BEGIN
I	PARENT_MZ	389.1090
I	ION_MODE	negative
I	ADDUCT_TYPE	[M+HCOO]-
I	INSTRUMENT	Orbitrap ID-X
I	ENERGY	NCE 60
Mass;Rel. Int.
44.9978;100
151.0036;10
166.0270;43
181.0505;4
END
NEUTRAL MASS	344.1107
FORMULA	C15H20O9
FRAGMENTS	181.0505 C9H9O4-; 166.0270 C8H6O4-; 44.9978 CHO2-
SMILES	COC(=O)c1ccc(OC2OC(CO)C(O)C(O)C2O)c(OC)c1
NAME	Methyl vanillate glucoside
